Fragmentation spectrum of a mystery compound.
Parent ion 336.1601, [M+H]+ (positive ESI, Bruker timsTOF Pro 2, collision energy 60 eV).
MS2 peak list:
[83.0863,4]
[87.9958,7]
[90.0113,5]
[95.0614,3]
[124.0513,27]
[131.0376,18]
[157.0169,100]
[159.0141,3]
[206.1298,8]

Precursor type [M+H]+; M(neutral) = 336.1601 - 1.0073 = 335.1528 Da.
42 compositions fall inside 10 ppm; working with C16H22ClN5O (+4.6 ppm; RDBE 8).
With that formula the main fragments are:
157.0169 C6H6ClN2O+, loss of C10H17N3
131.0376 C5H8ClN2+, loss of C11H15N3O
124.0513 C5H6N3O+, loss of C11H17ClN2
83.0863 C6H11+, loss of C10H12ClN5O
Answer: C16H22ClN5O, Cc1c(Cl)c(C(=O)Nc2cc(C3CCCCC3)nn2C)nn1C
